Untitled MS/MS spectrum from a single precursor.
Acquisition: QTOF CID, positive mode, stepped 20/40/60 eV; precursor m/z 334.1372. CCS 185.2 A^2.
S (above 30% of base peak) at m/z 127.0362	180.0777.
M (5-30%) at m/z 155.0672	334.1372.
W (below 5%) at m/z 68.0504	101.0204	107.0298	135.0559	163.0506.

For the [M+H]+ case the neutral comes to 334.1372 - 1.0073 = 333.1299 Da.
Accurate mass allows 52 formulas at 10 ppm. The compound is C17H17F2N3O2 (+3.1 ppm, 10 rings plus double bonds).
Fragment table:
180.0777 C8H10N3O2+, loss of C9H8F2
155.0672 C9H9F2+, loss of C8H9N3O2
127.0362 C7H5F2+, loss of C10H13N3O2
Which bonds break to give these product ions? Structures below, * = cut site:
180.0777 *NC(=O)c1cc(=O)[nH]c(C2CC2)n1
155.0672 *C(CC)c1cc(F)ccc1F
127.0362 *C(*)c1cc(F)ccc1F
Annotation: CCC(NC(=O)c1cc(=O)[nH]c(C2CC2)n1)c1cc(F)ccc1F, C17H17F2N3O2
